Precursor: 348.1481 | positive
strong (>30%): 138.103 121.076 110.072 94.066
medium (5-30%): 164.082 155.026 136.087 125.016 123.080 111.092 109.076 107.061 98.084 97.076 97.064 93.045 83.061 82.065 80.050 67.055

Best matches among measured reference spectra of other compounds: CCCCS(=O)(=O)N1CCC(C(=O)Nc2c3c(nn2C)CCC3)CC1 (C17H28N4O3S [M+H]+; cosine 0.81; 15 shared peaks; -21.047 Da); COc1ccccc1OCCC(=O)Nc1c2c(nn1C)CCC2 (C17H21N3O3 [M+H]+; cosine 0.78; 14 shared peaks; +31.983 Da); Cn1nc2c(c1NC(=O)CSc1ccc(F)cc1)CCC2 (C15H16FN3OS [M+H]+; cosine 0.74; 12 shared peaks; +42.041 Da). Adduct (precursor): [M+H]+. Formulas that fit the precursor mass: C9H24ClFN7O2P (+1.9 ppm), C18H22ClN3O2 (+2.2 ppm), C16H21N5O2S (-2.2 ppm), C14H20F3N5S (+4.8 ppm); 66 CHNOPSFCl formulas within 10 ppm. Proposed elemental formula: C18H22ClN3O2. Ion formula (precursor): C18H23ClN3O2+. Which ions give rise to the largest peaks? 164.082 C8H10N3O+; 138.103 C7H12N3+; 136.087 C7H10N3+; 121.076 C7H9N2+; 110.072 C5H8N3+; 109.076 C6H9N2+; 107.061 C6H7N2+; 93.045 C5H5N2+. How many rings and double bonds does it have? 9. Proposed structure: Cc1cc(OCCCC(=O)Nc2c3c(nn2C)CCC3)ccc1Cl. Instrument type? Bruker timsTOF Pro 2. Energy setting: 60 eV. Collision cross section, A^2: 183.7.
